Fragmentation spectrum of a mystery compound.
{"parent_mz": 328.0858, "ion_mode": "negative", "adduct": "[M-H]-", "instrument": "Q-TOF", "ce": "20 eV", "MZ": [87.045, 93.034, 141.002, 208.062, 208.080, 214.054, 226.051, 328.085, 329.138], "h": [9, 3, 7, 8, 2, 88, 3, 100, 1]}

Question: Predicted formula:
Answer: C14H19NO6S
Question: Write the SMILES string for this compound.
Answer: CC(COC1CCOC1)NS(=O)(=O)c1cccc(C(=O)O)c1
